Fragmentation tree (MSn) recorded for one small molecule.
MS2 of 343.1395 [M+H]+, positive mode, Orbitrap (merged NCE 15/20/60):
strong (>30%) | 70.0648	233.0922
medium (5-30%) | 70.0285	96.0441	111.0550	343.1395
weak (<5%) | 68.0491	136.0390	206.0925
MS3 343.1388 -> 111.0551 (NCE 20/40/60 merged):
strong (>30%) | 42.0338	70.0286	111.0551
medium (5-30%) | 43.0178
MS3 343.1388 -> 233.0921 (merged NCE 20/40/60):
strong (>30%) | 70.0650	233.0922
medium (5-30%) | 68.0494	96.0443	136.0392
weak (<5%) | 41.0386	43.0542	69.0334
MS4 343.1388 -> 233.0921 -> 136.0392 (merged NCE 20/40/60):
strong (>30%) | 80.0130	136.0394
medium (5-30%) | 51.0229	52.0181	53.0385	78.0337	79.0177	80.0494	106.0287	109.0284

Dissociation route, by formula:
C17H19N4O4+ -(C12H12N2O3)-> C5H7N2O+
C17H19N4O4+ -(C5H6N2O)-> C12H13N2O3+ -(C5H7NO)-> C7H6NO2+
Q: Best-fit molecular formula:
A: C17H18N4O4
Q: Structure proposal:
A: Cc1nccc(OC2CCN(C(=O)Nc3ccc4c(c3)OCO4)C2)n1
Q: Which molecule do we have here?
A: N-(2H-1,3-benzodioxol-5-yl)-3-[(2-methylpyrimidin-4-yl)oxy]pyrrolidine-1-carboxamide
